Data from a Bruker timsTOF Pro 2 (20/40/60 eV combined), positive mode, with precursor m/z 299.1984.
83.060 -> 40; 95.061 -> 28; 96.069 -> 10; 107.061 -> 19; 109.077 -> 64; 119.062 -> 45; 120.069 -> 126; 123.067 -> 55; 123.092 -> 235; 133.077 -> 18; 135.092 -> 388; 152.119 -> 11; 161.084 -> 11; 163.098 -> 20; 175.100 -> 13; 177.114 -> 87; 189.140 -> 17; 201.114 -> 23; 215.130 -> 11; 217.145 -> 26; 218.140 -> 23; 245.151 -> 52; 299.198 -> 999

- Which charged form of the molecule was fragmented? [M+H]+
- Top-ranked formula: C16H22N6
- Give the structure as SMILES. Cn1ccnc1C1CCN(c2cc(NCC3CC3)ncn2)C1
